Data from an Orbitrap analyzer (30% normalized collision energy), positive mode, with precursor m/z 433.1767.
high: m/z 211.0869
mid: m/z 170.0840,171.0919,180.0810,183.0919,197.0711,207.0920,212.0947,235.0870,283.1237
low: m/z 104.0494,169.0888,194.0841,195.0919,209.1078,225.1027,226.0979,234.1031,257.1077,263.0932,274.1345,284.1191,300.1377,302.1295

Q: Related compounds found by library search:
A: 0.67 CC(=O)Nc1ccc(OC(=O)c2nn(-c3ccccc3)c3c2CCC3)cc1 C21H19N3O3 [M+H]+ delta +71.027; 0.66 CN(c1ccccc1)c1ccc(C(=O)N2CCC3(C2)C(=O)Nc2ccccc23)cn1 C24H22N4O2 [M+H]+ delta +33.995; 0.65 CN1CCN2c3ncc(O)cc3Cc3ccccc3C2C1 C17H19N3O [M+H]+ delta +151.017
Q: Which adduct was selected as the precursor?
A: [M+H]+
Q: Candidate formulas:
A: C22H25FN2O6 (-0.6 ppm), C13H27F2N6O6P (-0.8 ppm), C26H20N6O (-1.0 ppm), C24H30FO2PS (+1.4 ppm); 93 CHNOPSFCl formulas within 5 ppm
Q: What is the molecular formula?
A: C26H20N6O
Q: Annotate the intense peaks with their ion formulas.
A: 211.0869 C13H11N2O+; 171.0919 C11H11N2+; 170.0840 C11H10N2+
Q: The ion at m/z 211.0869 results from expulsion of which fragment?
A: C13H10N4
Q: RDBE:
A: 20
Q: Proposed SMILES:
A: O=C(Cn1nnc(-c2ccncc2)c1-c1ccccc1)Nc1ccc(-c2ccccc2)cn1
Q: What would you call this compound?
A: IWP-O1
